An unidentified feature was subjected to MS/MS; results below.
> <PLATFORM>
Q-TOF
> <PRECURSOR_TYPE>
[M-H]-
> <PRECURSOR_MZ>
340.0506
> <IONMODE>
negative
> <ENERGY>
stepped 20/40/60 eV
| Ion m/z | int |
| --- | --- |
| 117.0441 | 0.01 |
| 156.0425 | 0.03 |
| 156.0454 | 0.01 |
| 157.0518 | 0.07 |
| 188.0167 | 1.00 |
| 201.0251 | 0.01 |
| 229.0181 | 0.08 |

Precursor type [M-H]-; M(neutral) = 340.0506 + 1.0073 = 341.0579 Da.
Note: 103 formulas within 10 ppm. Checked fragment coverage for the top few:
C13H13F2N5S2 -0.5 ppm, 100%
C15H11N5O3S -1.1 ppm, 100%
C16H17Cl2NO3 -2.0 ppm, 100%
C12H9F2N5O5 +2.1 ppm, 100%
Although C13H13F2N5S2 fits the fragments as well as C15H11N5O3S does, the formula is C15H11N5O3S (-1.1 ppm, RDBE 13).
What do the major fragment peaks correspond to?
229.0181 C10H5N4OS-, loss of C5H5NO2
157.0518 C8H5N4-, loss of C7H5NO3S
Rough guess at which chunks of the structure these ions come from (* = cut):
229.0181 *C(=O)CSc1n[nH]c2nc3ccccc3n12
157.0518 *c1n[nH]c2nc3ccccc3n12
In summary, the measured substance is O=C(CSc1n[nH]c2nc3ccccc3n12)NC(=O)c1ccco1, of composition C15H11N5O3S.
